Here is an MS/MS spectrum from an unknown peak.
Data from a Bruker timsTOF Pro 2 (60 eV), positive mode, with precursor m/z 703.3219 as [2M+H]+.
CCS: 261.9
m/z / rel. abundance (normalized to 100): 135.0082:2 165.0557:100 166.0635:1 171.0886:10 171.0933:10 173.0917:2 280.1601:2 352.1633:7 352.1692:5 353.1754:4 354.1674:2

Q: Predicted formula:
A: C20H21N3O3
Q: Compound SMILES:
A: COc1ccc(OC)c(C(=O)N2CCCC2c2nc3ccccc3[nH]2)c1
